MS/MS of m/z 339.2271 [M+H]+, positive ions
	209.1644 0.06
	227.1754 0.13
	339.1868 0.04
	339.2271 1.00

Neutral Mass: 338.2206
Formula: C18H30N2O4
Precursor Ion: C18H31N2O4+
Fragments: 227.1754 C12H23N2O2+, 209.1644 C12H21N2O+
Smiles: CC1(CNC(=O)C2CCCOC2)CCN(C(=O)C2CCCOC2)C1
Instrument: Orbitrap ID-X
Collision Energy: NCE 20%
